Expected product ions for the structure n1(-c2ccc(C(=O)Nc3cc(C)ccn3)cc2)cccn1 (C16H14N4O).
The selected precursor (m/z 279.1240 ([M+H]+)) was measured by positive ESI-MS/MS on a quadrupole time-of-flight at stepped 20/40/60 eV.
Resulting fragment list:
89.039 16 C7H5+
90.034 4 C6H4N+
92.050 15 C6H6N+
110.061 3
115.055 5
116.050 43
117.047 17 C7H5N2+
142.054 17 C9H6N2+
143.061 38 C9H7N2+
171.056 100 C10H7N2O+
261.114 35 C16H13N4+
279.124 56 C16H15N4O+
